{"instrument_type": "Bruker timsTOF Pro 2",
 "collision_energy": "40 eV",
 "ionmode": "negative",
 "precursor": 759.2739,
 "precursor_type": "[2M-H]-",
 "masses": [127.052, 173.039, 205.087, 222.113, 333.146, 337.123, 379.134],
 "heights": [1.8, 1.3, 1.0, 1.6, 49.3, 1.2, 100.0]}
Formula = C18H24N2O5S
Smiles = c1cc(CC(CNC(=O)C2CSCN2C(C)=O)C(=O)O)ccc1OCC
